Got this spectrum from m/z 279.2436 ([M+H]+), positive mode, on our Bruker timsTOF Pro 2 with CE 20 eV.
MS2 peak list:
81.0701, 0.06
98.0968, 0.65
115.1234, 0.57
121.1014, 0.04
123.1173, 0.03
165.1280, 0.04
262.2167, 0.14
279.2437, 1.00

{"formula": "C17H30N2O", "smiles": "C1(C(CC(=O)N2CCC(C)C(N)C2)C2CCC2)CCC1"}
